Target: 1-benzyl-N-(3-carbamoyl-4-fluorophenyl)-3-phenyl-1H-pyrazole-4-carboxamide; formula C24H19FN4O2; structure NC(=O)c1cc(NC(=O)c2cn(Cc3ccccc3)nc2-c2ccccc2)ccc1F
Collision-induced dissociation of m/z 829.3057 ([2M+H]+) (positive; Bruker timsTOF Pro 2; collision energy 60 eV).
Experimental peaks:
# INTENSE (above 30% of base peak)
91.055,171.056,235.123
# MODERATE (5-30%)
261.103
CCS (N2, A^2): 279.0
